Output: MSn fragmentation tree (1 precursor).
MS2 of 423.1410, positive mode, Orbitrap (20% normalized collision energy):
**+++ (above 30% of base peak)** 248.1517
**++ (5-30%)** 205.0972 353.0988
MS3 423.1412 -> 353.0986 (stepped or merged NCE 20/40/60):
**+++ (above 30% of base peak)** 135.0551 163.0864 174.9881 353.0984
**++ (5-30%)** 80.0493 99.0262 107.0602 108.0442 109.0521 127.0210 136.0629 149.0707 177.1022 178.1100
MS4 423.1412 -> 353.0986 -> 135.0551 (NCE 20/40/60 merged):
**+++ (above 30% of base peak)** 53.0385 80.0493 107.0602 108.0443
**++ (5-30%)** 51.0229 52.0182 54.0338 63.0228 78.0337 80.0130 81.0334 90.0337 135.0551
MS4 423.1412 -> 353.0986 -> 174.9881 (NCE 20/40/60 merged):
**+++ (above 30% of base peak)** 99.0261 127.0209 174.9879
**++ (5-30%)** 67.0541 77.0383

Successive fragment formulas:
C20H27N2O4S2+ -(C4H6O)-> C16H21N2O3S2+ -(C10H14N2O)-> C6H7O2S2+
1. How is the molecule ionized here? [M+H]+
2. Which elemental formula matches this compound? C20H26N2O4S2
3. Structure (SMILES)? CCCN1C(=O)C(C)(C)COc2ccc(NS(=O)(=O)c3ccc(CC)s3)cc21
